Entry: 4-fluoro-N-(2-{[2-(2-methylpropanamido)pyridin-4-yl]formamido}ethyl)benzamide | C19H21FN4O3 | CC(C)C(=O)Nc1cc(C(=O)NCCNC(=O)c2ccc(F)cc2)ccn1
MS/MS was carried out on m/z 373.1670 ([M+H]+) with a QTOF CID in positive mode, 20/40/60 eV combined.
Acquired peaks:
m/z (Th)              relative abundance
75.0233               2
95.0297               23
121.0403              3
123.0250              79
163.0967              5
164.0834              6
165.0835              4
166.0676              9
191.0829              4
233.1407              10
234.1300              4
303.1265              31
355.1583              5
373.1681              100
Collision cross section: 196.4
